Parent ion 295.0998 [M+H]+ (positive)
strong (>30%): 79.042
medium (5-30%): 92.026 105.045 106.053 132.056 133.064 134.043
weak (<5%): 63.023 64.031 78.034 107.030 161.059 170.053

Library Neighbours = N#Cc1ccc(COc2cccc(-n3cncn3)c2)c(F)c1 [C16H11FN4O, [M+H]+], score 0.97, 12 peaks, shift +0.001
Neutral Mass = 294.0917
Candidate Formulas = C8H13ClF2N8 (+1.9 ppm), C16H11FN4O (+2.8 ppm), C11H14N6O2S (+8.9 ppm); 40 CHNOPSFCl formulas within 10 ppm
Formula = C16H11FN4O
Groups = nitrile, benzene ring, aryl fluoride
Smiles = c1(C#N)cc(F)ccc1COc1cccc(-n2cncn2)c1
Instrument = Bruker timsTOF Pro 2
Collision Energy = 60 eV
Ccs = 166.2
